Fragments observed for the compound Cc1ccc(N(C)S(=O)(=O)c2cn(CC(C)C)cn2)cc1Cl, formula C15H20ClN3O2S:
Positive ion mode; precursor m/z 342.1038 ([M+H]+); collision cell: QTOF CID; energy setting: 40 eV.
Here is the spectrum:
m/z 120.0811, Int. 7 (C8H10N+) / m/z 140.0262, Int. 2 (C7H7ClN+) / m/z 154.0422, Int. 36 (C8H9ClN+) / m/z 155.0502, Int. 100
